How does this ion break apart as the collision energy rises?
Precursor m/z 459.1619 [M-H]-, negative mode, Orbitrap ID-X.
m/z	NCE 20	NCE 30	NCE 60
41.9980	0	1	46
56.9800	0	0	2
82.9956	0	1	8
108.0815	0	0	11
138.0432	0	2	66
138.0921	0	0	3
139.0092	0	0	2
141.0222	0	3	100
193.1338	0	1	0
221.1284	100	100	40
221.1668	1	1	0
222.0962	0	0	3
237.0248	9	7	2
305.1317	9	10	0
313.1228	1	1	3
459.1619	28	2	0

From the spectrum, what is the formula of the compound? C23H29ClN4O2S
Assigned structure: Cc1ncc(Cl)cc1NCc1ccc(C(=O)NC(CC2CCCC2)C(=O)NC2CC2)s1
